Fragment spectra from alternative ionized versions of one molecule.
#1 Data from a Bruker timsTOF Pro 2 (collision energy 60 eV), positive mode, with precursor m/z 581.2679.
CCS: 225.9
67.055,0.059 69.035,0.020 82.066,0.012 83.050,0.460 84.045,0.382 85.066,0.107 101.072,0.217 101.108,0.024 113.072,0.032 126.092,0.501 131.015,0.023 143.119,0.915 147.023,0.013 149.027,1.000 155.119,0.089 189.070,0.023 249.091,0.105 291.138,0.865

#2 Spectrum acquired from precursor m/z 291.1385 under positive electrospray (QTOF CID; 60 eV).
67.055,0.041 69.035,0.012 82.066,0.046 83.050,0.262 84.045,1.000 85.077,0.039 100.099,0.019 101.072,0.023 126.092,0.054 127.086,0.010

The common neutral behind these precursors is 290.1303 from 581.2679 as [2M+H]+, 290.1312 from 291.1385 as [M+H]+.
Q: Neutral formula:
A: C12H22N2O4S
Q: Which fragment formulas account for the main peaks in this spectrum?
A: from the [2M+H]+ precursor, 149.027 C5H9O3S+; 143.119 C7H15N2O+; 126.092 C7H12NO+; 84.045 C4H6NO+; 83.050 C5H7O+
Q: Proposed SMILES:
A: CC(C)N1CC(NS(=O)(=O)CC2CCOC2)CC1=O
